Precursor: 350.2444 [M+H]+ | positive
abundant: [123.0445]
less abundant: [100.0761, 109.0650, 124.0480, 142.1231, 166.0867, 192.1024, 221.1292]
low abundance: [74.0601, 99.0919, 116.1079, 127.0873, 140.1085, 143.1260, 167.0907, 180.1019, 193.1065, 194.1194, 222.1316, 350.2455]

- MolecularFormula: C19H31N3O3
- what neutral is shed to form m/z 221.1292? C7H15NO
- Name: 2-{[4-(3,5-dimethylfuran-2-carbonyl)piperazin-1-yl]methyl}-4-(propan-2-yl)morpholine
- Structure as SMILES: Cc1cc(C)c(C(=O)N2CCN(CC3CN(C(C)C)CCO3)CC2)o1
- Which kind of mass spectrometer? Bruker timsTOF Pro 2
- Which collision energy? 40 eV
- CCS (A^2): 181.7
